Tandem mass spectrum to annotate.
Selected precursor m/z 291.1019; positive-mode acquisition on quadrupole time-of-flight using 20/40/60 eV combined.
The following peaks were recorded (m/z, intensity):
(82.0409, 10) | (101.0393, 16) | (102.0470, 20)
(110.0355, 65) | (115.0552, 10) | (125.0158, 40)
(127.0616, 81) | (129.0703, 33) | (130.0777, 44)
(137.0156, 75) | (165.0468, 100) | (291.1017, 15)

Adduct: [M+H]+. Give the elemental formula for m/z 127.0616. C4H7N4O+. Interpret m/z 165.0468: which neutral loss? C4H6N4O. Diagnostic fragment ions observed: 125.0158 = chlorobenzyl. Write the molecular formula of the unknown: C14H15ClN4O. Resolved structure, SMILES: O=C(Nc1cn[nH]c1)NC1(c2ccc(Cl)cc2)CCC1.
